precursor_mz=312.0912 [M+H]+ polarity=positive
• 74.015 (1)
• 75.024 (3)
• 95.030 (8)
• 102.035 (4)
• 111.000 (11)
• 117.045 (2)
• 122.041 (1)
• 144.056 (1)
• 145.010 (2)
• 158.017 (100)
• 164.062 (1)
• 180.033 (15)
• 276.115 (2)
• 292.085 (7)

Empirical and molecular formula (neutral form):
C14H15ClFN3O2
What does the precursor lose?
FH (hydrogen fluoride) to 292.085
What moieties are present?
aniline nitrogen, benzene ring, aryl fluoride, aryl chloride
What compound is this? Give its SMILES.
Fc1cccc(Cl)c1NCc1noc(C2CCOCC2)n1
Instrument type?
Bruker timsTOF Pro 2
Which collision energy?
20/40/60 eV combined
Collision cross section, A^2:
170.3
